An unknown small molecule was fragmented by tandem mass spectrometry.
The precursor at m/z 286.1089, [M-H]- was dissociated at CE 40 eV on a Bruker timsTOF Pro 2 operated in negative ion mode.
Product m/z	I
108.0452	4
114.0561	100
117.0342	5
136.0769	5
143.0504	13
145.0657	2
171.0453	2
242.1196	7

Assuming [M-H]-, subtracting the adduct gives 286.1089 + 1.0073 = 287.1162 Da for the neutral.
Even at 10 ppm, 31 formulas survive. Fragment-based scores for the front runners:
C9H17N7O2S -0.9 ppm, 100%
C16H17NO4 +1.5 ppm, 100%
C10H18N5O3P +5.1 ppm, 100%
C9H14FN7O3 +6.8 ppm, 100%
Equal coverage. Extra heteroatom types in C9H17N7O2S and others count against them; C16H17NO4 stands (+1.5 ppm, RDBE 9).
Given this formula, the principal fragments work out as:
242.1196 C15H16NO2-, loss of carbon dioxide (CO2)
143.0504 C10H7O-, loss of C6H9NO3
136.0769 C8H10NO-, loss of C8H6O3
117.0342 C8H5O-, loss of C8H11NO3
114.0561 C5H8NO2-, loss of C11H8O2
108.0452 C6H6NO-, loss of C10H10O3
Best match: O=C(O)C1CCCN1C(=O)CCc1cc2ccccc2o1 [C16H17NO4]
